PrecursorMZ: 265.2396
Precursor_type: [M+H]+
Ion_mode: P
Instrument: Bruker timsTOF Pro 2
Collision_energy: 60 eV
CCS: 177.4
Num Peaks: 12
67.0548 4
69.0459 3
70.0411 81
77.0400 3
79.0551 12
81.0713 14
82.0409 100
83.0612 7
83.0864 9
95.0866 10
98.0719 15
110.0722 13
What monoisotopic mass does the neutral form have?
264.2314
Assigned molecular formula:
C15H28N4
Which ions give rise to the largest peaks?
98.0719 C4H8N3+, 82.0409 C3H4N3+, 70.0411 C2H4N3+
Q: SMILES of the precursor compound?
CCn1nncc1CNCC1CCC(C(C)C)CC1
Compound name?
[(1-ethyl-1H-1,2,3-triazol-5-yl)methyl]({[4-(propan-2-yl)cyclohexyl]methyl})amine
